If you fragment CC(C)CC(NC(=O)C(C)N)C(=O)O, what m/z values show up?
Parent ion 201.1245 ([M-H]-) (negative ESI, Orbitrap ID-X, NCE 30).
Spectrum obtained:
1) 70.0296[6] C3H4NO-
2) 87.0560[36] C3H7N2O-
3) 130.0871[70] C6H12NO2-
4) 140.1079[18] C8H14NO-
5) 157.1344[100] C8H17N2O-
6) 201.1244[44] C9H17N2O3-
